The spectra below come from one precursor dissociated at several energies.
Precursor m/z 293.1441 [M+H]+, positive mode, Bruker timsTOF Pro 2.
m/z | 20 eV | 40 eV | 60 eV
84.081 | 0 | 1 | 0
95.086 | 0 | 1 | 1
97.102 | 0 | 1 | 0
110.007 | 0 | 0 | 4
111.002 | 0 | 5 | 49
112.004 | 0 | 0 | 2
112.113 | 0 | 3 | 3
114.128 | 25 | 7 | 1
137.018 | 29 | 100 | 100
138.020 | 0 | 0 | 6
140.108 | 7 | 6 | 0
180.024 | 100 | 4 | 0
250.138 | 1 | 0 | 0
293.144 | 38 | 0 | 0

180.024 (C7H6N3OS+) is most intense at low collision energy but is overtaken by 137.018 (C6H5N2S+) at high collision energy.
{"fragments": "180.024 C7H6N3OS+, 137.018 C6H5N2S+, 114.128 C7H16N+", "formula": "C14H20N4OS", "smiles": "O=C(NCc1cn2ccsc2n1)N1CCCCCCC1"}
